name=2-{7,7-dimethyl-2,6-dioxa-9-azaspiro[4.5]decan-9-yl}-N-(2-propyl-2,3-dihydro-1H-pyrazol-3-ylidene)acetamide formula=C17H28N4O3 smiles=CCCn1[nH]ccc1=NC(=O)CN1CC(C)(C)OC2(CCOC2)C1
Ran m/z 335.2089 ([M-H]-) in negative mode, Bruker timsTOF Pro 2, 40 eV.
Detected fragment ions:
ProductMz, Relative intensity, assignment
335.211, 1000, C17H27N4O3-
293.162, 121, C14H21N4O3-
277.168, 118, C14H21N4O2-
249.172, 353, C13H21N4O-
247.156, 84, C13H19N4O-
235.156, 99, C12H19N4O-
210.113, 31, C11H16NO3-
207.126, 21, C10H15N4O-
193.109, 71, C9H13N4O-
179.093, 29, C8H11N4O-
150.066, 27, C7H8N3O-
136.051, 168, C6H6N3O-
124.088, 676, C6H10N3-
94.042, 43, C4H4N3-
82.041, 726, C3H4N3-
